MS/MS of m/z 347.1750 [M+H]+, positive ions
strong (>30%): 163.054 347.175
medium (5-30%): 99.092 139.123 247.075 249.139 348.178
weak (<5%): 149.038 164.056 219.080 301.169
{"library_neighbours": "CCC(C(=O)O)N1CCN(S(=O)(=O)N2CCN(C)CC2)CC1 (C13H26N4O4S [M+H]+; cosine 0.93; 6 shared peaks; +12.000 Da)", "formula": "C14H26N4O4S", "smiles": "C1CN(S(=O)(=O)N2CCN(C)CC2)CCN1C(C(=O)O)C1CC1", "instrument": "Bruker timsTOF Pro 2", "collision_energy": "20 eV", "ccs": "180.2"}
